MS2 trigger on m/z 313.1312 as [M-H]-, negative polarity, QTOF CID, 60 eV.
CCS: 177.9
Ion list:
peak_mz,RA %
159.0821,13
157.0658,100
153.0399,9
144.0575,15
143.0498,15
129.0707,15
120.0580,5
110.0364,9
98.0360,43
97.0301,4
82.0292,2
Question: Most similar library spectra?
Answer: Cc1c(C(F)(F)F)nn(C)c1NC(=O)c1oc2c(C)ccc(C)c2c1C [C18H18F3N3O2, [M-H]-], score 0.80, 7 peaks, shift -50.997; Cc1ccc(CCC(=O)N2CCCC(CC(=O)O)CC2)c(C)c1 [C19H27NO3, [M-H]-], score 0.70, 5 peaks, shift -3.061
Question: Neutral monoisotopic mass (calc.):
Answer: 314.1379
Question: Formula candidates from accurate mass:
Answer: C16H18N4O3 (+1.9 ppm), C10H20F2N4O5 (-5.4 ppm), C15H22O7 (+6.1 ppm), C8H23ClN8OS (-6.1 ppm), C16H21ClF2N2 (+7.5 ppm); 41 CHNOPSFCl formulas within 10 ppm
Question: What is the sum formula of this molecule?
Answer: C16H18N4O3
Question: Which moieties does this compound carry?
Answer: amide; benzene ring; furan
Question: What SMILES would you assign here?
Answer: Cc1ccc(C)c2c(C)c(C(=O)NCCc3n[nH]c(=O)[nH]3)oc12
Question: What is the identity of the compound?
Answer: 3,4,7-trimethyl-N-[2-(5-oxo-4,5-dihydro-1H-1,2,4-triazol-3-yl)ethyl]-1-benzofuran-2-carboxamide
